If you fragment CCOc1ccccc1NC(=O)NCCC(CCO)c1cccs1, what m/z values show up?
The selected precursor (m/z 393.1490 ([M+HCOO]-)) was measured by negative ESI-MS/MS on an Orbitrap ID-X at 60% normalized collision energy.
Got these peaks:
41.9980 59 CNO-
44.9977 999
107.0370 54 C6H5NO-
108.0448 156 C6H6NO-
